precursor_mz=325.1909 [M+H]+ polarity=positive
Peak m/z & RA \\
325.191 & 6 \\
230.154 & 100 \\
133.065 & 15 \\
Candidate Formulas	C20H24N2O2 (-0.5 ppm), C10H22F2N8O2 (+0.8 ppm), C11H26FN6O2P (-0.8 ppm), C13H24N8S (-2.6 ppm), C17H25FN2O3 (-4.0 ppm); 13 CHNOPSFCl formulas within 5 ppm
Formula	C20H24N2O2
Smiles	Cc1ccc(C)c(C(=O)N2CCCC(COc3ccncc3)C2)c1
Instrument	Orbitrap ID-X
Collision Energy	15% (normalized)
